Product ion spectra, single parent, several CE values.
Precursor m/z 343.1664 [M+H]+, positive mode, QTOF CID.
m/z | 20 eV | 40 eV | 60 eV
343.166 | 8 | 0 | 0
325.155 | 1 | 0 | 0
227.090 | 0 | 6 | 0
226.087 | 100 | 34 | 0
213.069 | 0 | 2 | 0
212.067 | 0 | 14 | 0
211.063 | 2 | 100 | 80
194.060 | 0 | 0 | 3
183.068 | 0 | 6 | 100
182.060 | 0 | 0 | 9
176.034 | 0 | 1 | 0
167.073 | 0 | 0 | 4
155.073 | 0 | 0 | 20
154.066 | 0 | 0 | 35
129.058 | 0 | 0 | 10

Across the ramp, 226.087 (C14H12NO2+) is the base peak at the low end and 183.068 (C12H9NO+) at the high end.
Fragments	226.087 C14H12NO2+; 211.063 C13H9NO2+; 183.068 C12H9NO+; 155.073 C11H9N+; 154.066 C11H8N+; 129.058 C9H7N+
Formula	C19H22N2O4
Smiles	COc1ccccc1Nc1ccccc1C(=O)NCC1(O)CCOC1
